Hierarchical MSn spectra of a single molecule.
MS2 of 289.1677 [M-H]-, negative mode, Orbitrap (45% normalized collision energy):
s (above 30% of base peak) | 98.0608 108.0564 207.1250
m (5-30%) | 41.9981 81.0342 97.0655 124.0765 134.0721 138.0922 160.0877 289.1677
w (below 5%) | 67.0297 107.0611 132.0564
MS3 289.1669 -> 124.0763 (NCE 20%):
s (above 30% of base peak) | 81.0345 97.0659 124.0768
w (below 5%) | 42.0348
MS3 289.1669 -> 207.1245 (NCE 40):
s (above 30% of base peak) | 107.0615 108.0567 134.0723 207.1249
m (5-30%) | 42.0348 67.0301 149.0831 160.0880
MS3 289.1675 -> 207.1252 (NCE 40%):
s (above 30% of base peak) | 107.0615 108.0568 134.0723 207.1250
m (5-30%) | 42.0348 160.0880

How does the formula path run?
C15H21N4O2- -(C8H11N3O)-> C7H10NO-
C15H21N4O2- -(C5H6O)-> C10H15N4O-
C15H21N4O2- -(C5H6O)-> C10H15N4O-
{"formula": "C15H22N4O2", "smiles": "Cc1nccc(NC2COCCC2NC(=O)C2CC2C)n1"}
